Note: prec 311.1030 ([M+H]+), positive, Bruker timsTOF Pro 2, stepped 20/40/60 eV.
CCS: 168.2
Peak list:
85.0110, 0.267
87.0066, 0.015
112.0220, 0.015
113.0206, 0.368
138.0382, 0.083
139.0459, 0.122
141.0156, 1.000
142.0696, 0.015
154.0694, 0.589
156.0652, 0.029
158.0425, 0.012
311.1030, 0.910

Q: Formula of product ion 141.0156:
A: C7H3F2O+
Q: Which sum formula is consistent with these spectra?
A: C15H16F2N2OS
Q: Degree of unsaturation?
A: 8
Q: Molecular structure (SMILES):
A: CC(C)c1nc(CCNC(=O)c2ccc(F)cc2F)cs1
